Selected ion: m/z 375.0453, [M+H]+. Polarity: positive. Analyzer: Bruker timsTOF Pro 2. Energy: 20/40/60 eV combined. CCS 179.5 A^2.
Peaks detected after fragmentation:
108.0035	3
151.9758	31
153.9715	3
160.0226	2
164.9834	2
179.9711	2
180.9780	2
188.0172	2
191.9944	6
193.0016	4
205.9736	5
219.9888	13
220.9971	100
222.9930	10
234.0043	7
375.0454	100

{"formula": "C15H13F3N2O2S2", "smiles": "Cc1nc2c(cc(OCC(=O)N(C)CC(F)(F)F)c3ccsc32)s1"}
